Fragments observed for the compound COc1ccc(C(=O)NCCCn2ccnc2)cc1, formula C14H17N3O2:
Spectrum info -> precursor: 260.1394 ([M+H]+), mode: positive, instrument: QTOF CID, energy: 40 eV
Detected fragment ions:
abundant [> 30 %] | 135.0442
less abundant [5–30 %] | 107.0494
low abundance [≤ 5 %] | 77.0388	192.1021
